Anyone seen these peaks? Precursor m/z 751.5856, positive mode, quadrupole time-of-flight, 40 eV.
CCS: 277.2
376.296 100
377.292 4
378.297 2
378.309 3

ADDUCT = [2M+H]+
FORMULA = C22H37N3O2
